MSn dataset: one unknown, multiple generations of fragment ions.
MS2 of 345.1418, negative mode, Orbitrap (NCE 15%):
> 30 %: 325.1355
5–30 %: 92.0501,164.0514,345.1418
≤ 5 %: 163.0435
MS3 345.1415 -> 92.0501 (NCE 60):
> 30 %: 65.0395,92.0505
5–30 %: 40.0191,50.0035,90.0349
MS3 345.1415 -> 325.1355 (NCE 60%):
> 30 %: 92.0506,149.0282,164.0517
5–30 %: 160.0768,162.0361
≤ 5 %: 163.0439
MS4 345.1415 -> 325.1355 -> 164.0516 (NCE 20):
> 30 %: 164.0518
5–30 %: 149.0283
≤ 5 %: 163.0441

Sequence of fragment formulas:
C19H19F2N2O2- -(C13H13F2NO2)-> C6H6N-
C19H19F2N2O2- -(FH)-> C19H18FN2O2- -(C10H11NO)-> C9H7FNO-
Give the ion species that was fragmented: [M-H]-
So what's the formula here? C19H20F2N2O2
Deduced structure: CC(C(=O)NC(C)(C)C(=O)Nc1ccccc1)c1c(F)cccc1F
So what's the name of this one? 2-(2,6-difluorophenyl)-N-[1-methyl-1-(phenylcarbamoyl)ethyl]propanamide
